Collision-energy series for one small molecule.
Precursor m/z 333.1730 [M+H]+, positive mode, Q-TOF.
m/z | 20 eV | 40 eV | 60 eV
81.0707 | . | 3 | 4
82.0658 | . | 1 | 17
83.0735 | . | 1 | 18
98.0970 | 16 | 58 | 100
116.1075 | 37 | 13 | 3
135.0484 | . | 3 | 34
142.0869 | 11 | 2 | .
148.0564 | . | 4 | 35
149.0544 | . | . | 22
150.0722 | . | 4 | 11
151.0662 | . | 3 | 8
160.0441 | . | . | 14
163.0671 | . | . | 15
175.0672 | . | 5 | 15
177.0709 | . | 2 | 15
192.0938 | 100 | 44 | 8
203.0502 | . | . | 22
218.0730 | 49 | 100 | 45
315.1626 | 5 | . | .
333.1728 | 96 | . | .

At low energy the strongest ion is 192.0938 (C10H11FN3+), but at high energy 98.0970 (C6H12N+) outgrows it.
{"fragments": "218.0730 C11H9FN3O+; 192.0938 C10H11FN3+; 175.0672 C10H8FN2+; 163.0671 C9H8FN2+; 160.0441 C9H5FN2+; 142.0869 C7H12NO2+; 116.1075 C6H14NO+; 98.0970 C6H12N+", "formula": "C17H21FN4O2", "smiles": "CC(O)C1CCCN1C(=O)Nc1cc(-c2ccc(F)cc2)n(C)n1"}
